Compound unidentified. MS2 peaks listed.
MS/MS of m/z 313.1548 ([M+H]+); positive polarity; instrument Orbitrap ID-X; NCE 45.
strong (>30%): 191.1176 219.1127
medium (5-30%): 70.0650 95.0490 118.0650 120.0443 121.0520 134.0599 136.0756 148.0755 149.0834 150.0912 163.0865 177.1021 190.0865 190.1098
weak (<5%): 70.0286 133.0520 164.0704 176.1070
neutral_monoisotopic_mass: 312.1474. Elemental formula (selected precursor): C18H21N2O3+. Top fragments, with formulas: 219.1127 C12H15N2O2+, 191.1176 C11H15N2O+, 190.1098 C11H14N2O+. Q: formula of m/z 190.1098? C11H14N2O+. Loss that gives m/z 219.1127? C6H6O. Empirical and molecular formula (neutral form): C18H20N2O3. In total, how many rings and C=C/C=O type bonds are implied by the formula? 10. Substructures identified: methoxy; aniline nitrogen; carbamate; benzene ring; piperazine. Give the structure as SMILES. COc1ccccc1N1CCN(C(=O)Oc2ccccc2)CC1. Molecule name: phenyl 4-(2-methoxyphenyl)piperazine-1-carboxylate.
